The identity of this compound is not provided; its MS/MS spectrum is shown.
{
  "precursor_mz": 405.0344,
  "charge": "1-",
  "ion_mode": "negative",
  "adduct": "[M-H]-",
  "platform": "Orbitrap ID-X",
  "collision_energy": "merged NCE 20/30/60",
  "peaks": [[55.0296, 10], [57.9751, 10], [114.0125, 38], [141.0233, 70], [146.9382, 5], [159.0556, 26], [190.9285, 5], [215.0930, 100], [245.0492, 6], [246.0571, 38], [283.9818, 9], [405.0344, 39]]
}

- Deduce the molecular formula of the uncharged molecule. C18H16Cl2N4OS
- Name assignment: N-({5-[(3,4-dichlorobenzyl)sulfanyl]-4-methyl-4H-1,2,4-triazol-3-yl}methyl)benzamide
- Candidate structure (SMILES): Cn1c(CNC(=O)c2ccccc2)nnc1SCc1ccc(Cl)c(Cl)c1
